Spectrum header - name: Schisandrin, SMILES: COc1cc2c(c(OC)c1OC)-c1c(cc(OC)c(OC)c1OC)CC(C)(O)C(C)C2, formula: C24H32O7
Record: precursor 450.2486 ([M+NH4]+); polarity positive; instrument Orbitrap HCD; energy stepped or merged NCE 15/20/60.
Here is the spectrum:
mass,rel_int,annotation
285.076,3,
285.113,3,C17H17O4+
300.100,5,C17H16O5+
307.134,4,
313.107,4,C18H17O5+
315.123,5,C18H19O5+
322.157,7,
323.128,6,C20H19O4+
327.123,3,C19H19O5+
331.118,5,C18H19O6+
338.152,11,
346.141,3,C19H22O6+
354.147,3,
359.149,4,C20H23O6+
369.170,4,C22H25O5+
373.164,4,C21H25O6+
384.193,19,C23H28O5+
400.188,3,C23H28O6+
415.211,100,C24H31O6+
433.222,5,C24H33O7+
